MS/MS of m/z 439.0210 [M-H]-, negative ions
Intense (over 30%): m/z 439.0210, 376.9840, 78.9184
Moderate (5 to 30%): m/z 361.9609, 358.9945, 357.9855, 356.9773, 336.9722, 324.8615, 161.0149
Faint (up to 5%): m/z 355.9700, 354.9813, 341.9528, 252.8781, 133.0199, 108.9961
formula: C17H15BrF2N4O3
fragments: 376.9840 C15H8BrF2N4O-; 358.9945 C15H9BrFN4O-; 356.9773 C15H7BrFN4O-; 336.9722 C15H6BrN4O-; 78.9184 Br-
rdbe: 11
class: Benzenoids > Benzene and substituted derivatives > Benzoic acids and derivatives
smiles: Cn1cnc2c(F)c(Nc3ccc(Br)cc3F)c(C(=O)NOCCO)cc21
name: Binimetinib
instrument: Orbitrap ID-X
collision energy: NCE 20/30/60 merged
